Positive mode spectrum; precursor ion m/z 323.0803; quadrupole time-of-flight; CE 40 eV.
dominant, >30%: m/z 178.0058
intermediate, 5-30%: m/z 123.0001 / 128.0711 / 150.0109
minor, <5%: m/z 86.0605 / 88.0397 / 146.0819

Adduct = [M+H]+
Formula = C15H15ClN2O4
Groups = carboxylic acid, amide, benzene ring, indole, morpholine, aryl chloride
Smiles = C1(CC(=O)O)CN(C(=O)c2cc3cc(Cl)ccc3[nH]2)CCO1
Name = 2-[4-(5-chloro-1H-indole-2-carbonyl)morpholin-2-yl]acetic acid
